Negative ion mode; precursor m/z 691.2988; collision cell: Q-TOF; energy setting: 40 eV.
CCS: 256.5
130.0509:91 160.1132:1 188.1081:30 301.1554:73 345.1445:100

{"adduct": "[2M-H]-", "formula": "C18H22N2O5", "groups": "carboxylic acid, amide, lactam, benzene ring, morpholine", "smiles": "Cc1ccc(N2CCC(C(=O)N3CCOCC3C(=O)O)C2=O)cc1C", "name": "4-[1-(3,4-dimethylphenyl)-2-oxopyrrolidine-3-carbonyl]morpholine-3-carboxylic acid"}
